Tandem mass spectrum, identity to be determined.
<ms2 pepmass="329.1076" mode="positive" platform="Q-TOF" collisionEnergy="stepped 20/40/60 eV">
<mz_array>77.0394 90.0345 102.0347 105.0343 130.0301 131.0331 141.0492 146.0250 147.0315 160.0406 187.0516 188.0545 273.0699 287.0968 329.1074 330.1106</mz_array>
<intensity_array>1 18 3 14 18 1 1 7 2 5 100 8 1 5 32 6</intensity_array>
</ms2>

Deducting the [M+H]+ adduct from the precursor gives 329.1076 - 1.0073 = 328.1003 Da.
Taking C16H16N4O2S from the 72 candidates at 10 ppm (+2.8 ppm error, RDBE 11).
Fragment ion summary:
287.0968 C14H15N4OS+, loss of C2H2O
187.0516 C10H7N2O2+, loss of C6H10N2S
130.0301 C8H4NO+, loss of C8H13N3OS
105.0343 C7H5O+, loss of C9H12N4OS; benzoyl
102.0347 C7H4N+, loss of C9H13N3O2S
90.0345 C6H4N+, loss of C10H13N3O2S
Substructure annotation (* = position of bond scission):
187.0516 *C(=O)c1ccccc1-c1nnc(C)o1
105.0343 *C(=O)c1ccccc1*
ID: CCc1nc(NC(=O)c2ccccc2-c2nnc(C)o2)sc1C  FORMULA: C16H16N4O2S
